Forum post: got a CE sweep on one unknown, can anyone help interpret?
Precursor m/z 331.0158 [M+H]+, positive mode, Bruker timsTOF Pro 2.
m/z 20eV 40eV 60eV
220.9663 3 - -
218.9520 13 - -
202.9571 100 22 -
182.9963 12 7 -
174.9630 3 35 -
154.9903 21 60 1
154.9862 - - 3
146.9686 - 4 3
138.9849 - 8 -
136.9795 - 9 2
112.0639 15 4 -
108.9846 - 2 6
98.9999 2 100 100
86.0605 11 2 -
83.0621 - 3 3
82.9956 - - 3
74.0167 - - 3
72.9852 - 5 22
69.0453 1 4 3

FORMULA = C12H11ClN2O5S
SMILES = CCc1oncc1NS(=O)(=O)c1ccc(C(=O)O)c(Cl)c1
